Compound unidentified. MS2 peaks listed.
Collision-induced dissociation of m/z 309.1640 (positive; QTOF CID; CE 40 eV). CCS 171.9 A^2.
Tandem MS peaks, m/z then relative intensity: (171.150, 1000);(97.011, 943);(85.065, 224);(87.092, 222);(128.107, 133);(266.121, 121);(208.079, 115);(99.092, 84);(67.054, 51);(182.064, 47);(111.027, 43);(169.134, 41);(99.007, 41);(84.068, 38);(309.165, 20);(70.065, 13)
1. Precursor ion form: [M+H]+
2. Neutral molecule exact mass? 308.1558
3. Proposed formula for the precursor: C16H25N2O2S+
4. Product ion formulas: 171.150 C9H19N2O+, 128.107 C7H14NO+, 97.011 C5H5S+, 87.092 C4H11N2+, 85.065 C5H9O+
5. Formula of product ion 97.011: C5H5S+
6. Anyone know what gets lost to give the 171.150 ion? C7H6OS
7. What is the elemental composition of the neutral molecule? C16H24N2O2S
8. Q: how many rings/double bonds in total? 6
9. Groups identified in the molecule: amide; tertiary amine; piperazine; thiophene
10. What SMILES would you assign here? O=C(CCc1cccs1)N1CCN(CC2CCCO2)CC1
